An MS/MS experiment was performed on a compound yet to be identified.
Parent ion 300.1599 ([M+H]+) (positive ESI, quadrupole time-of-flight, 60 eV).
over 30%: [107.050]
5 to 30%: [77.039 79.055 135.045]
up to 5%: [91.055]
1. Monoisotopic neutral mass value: 299.1521
2. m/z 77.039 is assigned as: C6H5+
3. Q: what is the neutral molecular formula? C18H21NO3
4. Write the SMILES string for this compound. CN(Cc1ccc(C(=O)O)cc1)C(=O)C1C2C3CCC(C3)C12
